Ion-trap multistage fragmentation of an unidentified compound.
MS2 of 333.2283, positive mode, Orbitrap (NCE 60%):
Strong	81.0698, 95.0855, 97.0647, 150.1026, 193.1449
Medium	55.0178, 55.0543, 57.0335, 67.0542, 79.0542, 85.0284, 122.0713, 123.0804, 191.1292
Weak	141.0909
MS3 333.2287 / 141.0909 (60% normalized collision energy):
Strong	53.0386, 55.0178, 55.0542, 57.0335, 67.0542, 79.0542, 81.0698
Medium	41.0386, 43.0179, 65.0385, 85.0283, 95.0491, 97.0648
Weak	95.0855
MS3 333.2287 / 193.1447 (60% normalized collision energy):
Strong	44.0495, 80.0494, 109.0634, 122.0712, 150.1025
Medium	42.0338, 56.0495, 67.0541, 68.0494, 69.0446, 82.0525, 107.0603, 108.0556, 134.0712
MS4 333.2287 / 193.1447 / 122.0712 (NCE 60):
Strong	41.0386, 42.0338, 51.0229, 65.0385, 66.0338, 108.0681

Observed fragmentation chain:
C18H29N4O2+, minus C10H16N4 gives C8H13O2+
C18H29N4O2+, minus C8H12O2 gives C10H17N4+, minus C4H9N gives C6H8N3+
Q: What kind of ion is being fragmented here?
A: [M+H]+
Q: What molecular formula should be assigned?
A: C18H28N4O2
Q: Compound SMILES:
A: O=C(CCC1CCCCO1)N1CCN(c2cc(C3CC3)[nH]n2)CC1
